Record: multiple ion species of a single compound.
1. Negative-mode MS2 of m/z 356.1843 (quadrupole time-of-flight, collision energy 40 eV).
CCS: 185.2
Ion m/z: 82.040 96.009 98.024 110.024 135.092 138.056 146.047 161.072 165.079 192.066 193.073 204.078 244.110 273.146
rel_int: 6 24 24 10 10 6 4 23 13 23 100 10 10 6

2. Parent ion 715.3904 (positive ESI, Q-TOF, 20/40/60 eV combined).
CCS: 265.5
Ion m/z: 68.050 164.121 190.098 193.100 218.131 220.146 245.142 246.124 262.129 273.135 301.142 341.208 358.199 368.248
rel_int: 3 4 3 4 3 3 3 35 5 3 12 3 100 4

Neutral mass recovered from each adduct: 357.1916 from 356.1843 as [M-H]-; 357.1916 from 715.3904 as [2M+H]+.
formula	C17H23N7O2
fragments	from the [M-H]- precursor, 193.073 C8H9N4O2-; 165.079 C7H9N4O-; 161.072 C9H9N2O-; 98.024 C4H4NO2-; 96.009 C4H2NO2-
smiles	C1(c2cnn(C)c2C)C(C(=O)NCc2cnnn2C)CC(=O)N1C1CC1
